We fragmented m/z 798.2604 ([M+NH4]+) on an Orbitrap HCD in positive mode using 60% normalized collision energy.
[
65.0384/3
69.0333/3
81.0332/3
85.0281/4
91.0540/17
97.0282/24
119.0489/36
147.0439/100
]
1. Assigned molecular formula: C39H40O17
2. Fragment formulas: 147.0439 C9H7O2+, 119.0489 C8H7O+, 97.0282 C5H5O2+, 91.0540 C7H7+, 85.0281 C4H5O2+, 69.0333 C4H5O+
3. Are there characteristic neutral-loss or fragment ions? 147.0439 = coumaroyl acylium, 91.0540 = benzyl/tropylium
4. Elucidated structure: O=C(C=Cc1ccc(O)cc1)OCC1OC(OC2(CO)OC(CO)C(OC(=O)C=Cc3ccc(O)cc3)C2O)C(OC(=O)C=Cc2ccc(O)cc2)C(O)C1O
5. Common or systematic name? Myricadenin A
